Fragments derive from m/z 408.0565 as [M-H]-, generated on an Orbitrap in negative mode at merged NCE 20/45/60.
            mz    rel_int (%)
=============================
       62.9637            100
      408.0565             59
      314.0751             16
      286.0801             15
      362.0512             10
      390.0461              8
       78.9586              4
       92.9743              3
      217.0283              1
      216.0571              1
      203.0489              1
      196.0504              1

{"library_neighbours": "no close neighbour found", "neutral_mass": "409.0651", "candidate_formulas": "C11H22ClFN3O6PS (-0.4 ppm), C19H12FN5O3S (-1.7 ppm), C14H15F3N3O6P (-3.1 ppm); 113 CHNOPSFCl formulas within 5 ppm", "formula": "C14H15F3N3O6P", "fragments": "390.0461 C14H12F3N3O5P-, 362.0512 C13H12F3N3O4P-, 314.0751 C13H11F3N3O3-, 286.0801 C12H11F3N3O2-, 62.9637 O2P-", "diagnostic_ions": "78.9586 = metaphosphate", "smiles": "O=c1[nH]c2cc(C(F)(F)F)c(N3CCOCC3)cc2n(CP(=O)(O)O)c1=O", "name": "Fanapanel"}
